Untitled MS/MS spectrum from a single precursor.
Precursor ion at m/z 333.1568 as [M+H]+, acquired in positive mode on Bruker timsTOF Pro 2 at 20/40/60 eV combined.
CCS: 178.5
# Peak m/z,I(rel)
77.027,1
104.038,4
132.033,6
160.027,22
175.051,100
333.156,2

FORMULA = C16H20N4O4
SMILES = COc1cccn2ncc(C(=O)N3CCC(OC(=O)N(C)C)C3)c12
